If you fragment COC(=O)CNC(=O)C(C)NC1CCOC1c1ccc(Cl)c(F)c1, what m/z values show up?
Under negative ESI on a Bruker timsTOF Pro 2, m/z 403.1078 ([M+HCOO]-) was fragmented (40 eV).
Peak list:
S (above 30% of base peak)	127.051 [C5H7N2O2-] 128.991 [C6H3ClF-]
M (5-30%)	110.024 [C5H4NO2-] 159.001 [C10H4Cl-] 159.076 [C6H11N2O3-] 165.068 325.077 [C15H15ClFN2O3-]
W (below 5%)	108.986 [C6H2Cl-]
CCS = 187.1
